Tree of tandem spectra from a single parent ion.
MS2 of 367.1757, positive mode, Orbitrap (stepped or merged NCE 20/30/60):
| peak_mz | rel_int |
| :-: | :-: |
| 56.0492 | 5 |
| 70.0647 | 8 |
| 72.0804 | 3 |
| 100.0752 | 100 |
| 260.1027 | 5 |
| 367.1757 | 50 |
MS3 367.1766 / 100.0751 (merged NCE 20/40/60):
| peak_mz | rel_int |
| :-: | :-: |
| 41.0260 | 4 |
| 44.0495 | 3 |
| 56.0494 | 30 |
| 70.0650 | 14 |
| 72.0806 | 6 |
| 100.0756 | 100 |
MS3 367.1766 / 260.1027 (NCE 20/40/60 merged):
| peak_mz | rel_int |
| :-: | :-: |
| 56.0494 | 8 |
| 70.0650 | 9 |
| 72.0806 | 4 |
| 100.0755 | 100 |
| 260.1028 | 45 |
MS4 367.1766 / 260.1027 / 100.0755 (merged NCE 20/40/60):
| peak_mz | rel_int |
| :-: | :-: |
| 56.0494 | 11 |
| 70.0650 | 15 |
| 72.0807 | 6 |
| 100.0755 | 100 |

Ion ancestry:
C20H23N4O3+, minus C15H13N3O2 gives C5H10NO+
C20H23N4O3+, minus C7H9N gives C13H14N3O3+, minus C8H4N2O2 gives C5H10NO+
Which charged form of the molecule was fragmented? [M+H]+
Formula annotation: C20H22N4O3
Canonical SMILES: O=C(NCc1ccccc1)Nc1ccc2onc(CN3CCOCC3)c2c1
